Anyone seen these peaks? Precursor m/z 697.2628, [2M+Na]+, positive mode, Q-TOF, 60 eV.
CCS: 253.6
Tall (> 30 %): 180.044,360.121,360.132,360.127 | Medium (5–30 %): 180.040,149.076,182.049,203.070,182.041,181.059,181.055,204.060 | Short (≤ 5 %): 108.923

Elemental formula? C15H20FN5OS. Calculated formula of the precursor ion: C30H40F2N10NaO2S2+. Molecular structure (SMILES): Cc1ccc(NC(=O)C(C)Sc2nnc(N)n2C(C)C)cc1F.
